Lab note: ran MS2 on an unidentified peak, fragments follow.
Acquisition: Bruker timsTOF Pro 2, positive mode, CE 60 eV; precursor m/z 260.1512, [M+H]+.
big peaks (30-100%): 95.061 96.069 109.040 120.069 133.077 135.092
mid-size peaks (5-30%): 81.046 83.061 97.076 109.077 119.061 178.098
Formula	C13H17N5O
Groups	amide; imidazole; pyrazole
Smiles	Cc1cc(C(=O)NC2CCc3nc(C)cn3C2)[nH]n1
